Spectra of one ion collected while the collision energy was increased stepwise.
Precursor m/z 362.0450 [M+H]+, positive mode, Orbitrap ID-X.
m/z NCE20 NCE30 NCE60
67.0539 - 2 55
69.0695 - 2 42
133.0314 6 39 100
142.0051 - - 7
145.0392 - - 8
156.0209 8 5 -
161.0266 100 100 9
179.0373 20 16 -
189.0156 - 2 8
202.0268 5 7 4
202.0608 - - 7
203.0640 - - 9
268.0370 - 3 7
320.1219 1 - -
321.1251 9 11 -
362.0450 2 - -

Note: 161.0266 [C6H9O3S+] is the top peak at low CE, replaced by 133.0314 [C5H9O2S+] once the energy is high.
Give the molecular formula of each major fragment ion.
161.0266 C6H9O3S+; 133.0314 C5H9O2S+; 69.0695 C5H9+; 67.0539 C5H7+
Give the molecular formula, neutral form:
C14H16ClNO6S
Give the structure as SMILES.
O=C(O)COc1ccc(NC(=O)CC2CCS(=O)(=O)C2)cc1Cl
Which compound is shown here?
2-{2-chloro-4-[2-(1,1-dioxo-1lambda6-thiolan-3-yl)acetamido]phenoxy}acetic acid
